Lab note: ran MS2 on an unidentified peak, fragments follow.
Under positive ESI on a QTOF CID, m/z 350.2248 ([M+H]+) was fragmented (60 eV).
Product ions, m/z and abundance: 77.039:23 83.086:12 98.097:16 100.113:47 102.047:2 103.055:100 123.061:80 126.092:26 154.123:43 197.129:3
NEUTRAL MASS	349.2166
PRECURSOR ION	C19H29FN3O2+
FRAGMENTS	197.129 C10H17N2O2+, 154.123 C9H16NO+, 126.092 C7H12NO+, 123.061 C8H8F+, 100.113 C6H14N+, 98.097 C6H12N+, 83.086 C6H11+, 77.039 C6H5+
DIAGNOSTIC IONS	77.039 = phenyl
FORMULA	C19H28FN3O2
RDBE	7
GROUPS	amide, urea, benzene ring, aryl fluoride
SMILES	CC(c1ccccc1F)N(C)C(=O)NCCC(=O)N1CCCCCC1
